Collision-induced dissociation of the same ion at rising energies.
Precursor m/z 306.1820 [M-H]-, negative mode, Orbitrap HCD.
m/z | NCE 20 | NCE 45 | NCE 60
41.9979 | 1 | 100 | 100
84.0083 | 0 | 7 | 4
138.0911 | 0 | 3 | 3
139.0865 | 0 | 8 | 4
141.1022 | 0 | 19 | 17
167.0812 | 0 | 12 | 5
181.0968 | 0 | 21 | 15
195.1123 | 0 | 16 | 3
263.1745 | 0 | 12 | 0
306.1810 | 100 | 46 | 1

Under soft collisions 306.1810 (C16H24N3O3-) leads; under hard collisions 41.9979 (CNO-) leads.
Fragments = 263.1745 C15H23N2O2-; 195.1123 C10H15N2O2-; 181.0968 C9H13N2O2-; 167.0812 C8H11N2O2-; 141.1022 C7H13N2O-; 41.9979 CNO-
Formula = C16H25N3O3
Smiles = CC1CCCCC12NC(=O)N(CC(=O)NC1CCCC1)C2=O
